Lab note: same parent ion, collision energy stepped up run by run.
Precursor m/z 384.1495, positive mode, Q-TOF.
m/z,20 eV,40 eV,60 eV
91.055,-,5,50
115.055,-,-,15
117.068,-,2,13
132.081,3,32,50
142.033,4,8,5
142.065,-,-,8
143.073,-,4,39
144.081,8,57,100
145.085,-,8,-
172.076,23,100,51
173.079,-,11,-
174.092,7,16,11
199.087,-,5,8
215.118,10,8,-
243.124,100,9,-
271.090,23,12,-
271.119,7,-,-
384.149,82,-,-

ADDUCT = [M+H]+
FRAGMENTS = 243.124 C13H15N4O+, 91.055 C7H7+
FORMULA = C19H21N5O2S
SMILES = Cc1ccc(-n2nnc(C(=O)N3CCOCC3c3nc(C)cs3)c2C)cc1
NAME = 3-(4-methyl-1,3-thiazol-2-yl)-4-[5-methyl-1-(4-methylphenyl)-1H-1,2,3-triazole-4-carbonyl]morpholine
